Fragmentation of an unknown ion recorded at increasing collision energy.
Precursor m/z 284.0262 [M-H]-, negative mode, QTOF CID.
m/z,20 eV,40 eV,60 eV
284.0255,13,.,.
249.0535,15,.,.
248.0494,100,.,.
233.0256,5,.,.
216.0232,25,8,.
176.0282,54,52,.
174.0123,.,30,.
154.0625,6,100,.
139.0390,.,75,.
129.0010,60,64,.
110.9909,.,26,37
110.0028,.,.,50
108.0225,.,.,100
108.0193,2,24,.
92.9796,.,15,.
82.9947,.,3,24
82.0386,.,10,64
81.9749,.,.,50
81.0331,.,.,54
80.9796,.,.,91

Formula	C11H12ClN3O2S
Smiles	COCC(=O)Nc1ccnn1Cc1ccc(Cl)s1
